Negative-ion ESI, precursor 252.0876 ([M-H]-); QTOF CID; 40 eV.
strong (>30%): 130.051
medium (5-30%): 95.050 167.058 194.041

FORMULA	C12H15NO5
SMILES	Cc1cc(C(=O)N2CCOC(C(=O)O)C2)c(C)o1
